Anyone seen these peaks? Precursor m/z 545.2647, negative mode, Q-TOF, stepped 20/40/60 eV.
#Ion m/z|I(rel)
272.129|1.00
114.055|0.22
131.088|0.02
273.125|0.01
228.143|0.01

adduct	[2M-H]-
formula	C16H19NO3
precursor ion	C32H37N2O6-
smiles	O=C(O)C1CCN(C(=O)C2CCCc3ccccc32)C1
